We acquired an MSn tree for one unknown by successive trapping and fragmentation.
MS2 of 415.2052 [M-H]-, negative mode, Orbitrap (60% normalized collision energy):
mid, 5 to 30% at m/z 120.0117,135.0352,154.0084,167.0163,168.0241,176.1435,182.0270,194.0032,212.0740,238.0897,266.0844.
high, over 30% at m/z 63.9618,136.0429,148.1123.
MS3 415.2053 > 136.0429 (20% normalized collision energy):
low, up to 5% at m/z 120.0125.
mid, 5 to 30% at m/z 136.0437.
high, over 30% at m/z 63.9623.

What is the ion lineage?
C23H31N2O3S- -(C19H21NO)-> C4H10NO2S-
Assigned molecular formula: C23H32N2O3S
Suggested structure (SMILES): CCc1cccc(CC)c1NC(=O)CCc1ccc(S(=O)(=O)NC(C)(C)C)cc1
